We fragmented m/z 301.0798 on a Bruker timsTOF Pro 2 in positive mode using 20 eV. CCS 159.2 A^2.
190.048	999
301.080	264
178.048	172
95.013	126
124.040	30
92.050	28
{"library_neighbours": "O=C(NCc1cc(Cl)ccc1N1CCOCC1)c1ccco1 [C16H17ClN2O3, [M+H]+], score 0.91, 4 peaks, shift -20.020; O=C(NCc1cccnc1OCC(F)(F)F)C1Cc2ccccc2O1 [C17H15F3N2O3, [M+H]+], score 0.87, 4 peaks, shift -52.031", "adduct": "[M+H]+", "neutral_mass": "300.0722", "formula": "C13H11F3N2O3", "fragments": "190.048 C8H7F3NO+; 178.048 C7H7F3NO+; 95.013 C5H3O2+", "smiles": "O=C(NCc1cccnc1OCC(F)(F)F)c1ccoc1"}
